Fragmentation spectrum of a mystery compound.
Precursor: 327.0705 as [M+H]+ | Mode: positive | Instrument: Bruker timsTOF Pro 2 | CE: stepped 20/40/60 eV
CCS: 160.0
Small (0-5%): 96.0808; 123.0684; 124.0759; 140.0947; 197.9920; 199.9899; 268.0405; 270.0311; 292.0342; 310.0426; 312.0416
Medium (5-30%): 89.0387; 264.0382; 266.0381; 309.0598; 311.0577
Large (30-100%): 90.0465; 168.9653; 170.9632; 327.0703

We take [M+H]+, so the intact neutral weighs 327.0705 - 1.0073 = 326.0632 Da.
The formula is C14H19BrN2O2 (+0.7 ppm, RDBE 6).
Assigned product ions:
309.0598 C14H18BrN2O+, loss of water (H2O)
264.0382 C13H15BrN+, loss of CH5NO2
168.9653 C7H6Br+, loss of C7H14N2O2
90.0465 C7H6+, loss of C7H14BrN2O2
89.0387 C7H5+, loss of C7H15BrN2O2
So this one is 2-{1-[(2-bromophenyl)methyl]-3-hydroxypiperidin-3-yl}acetamide, C14H19BrN2O2, with SMILES NC(=O)CC1(O)CCCN(Cc2ccccc2Br)C1.
The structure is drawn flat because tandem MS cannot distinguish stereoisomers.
